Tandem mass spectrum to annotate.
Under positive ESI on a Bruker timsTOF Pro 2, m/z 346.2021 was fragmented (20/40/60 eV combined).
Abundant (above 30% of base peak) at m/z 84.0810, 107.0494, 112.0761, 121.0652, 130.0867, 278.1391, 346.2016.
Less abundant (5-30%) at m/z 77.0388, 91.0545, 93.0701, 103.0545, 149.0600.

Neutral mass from [M+H]+: 346.2021 - 1.0073 = 345.1948 Da.
27 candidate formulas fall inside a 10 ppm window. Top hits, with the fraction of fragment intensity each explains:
C13H27N7O2S +0.4 ppm, 79%
C20H27NO4 +2.4 ppm, 100%
C15H28ClN5O2 +4.8 ppm, 95%
C14H28N5O3P +5.4 ppm, 100%
C13H24FN7O3 +6.8 ppm, 79%
Rather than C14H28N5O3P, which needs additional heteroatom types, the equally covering C20H27NO4 is selected (+2.4 ppm, RDBE 8).
Taking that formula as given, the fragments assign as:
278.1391 C15H20NO4+, loss of C5H8
149.0600 C9H9O2+, loss of C11H19NO2
130.0867 C6H12NO2+, loss of C14H16O2
121.0652 C8H9O+, loss of C12H19NO3
112.0761 C6H10NO+, loss of C14H18O3
107.0494 C7H7O+, loss of C13H21NO3
84.0810 C5H10N+, loss of C15H18O4
Which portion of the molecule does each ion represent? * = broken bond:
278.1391 *Oc1cccc(CCC(=O)N2CCC(C)(C(=O)O)C2)c1
149.0600 *Oc1cccc(CCC(*)=O)c1
130.0867 *N1CCC(C)(C(=O)O)C1
121.0652 *CCc1cccc(O*)c1
Pretty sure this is N1(C(=O)CCc2cccc(OC3CCCC3)c2)CCC(C)(C(=O)O)C1 - formula checks out as C20H27NO4.
WARNING: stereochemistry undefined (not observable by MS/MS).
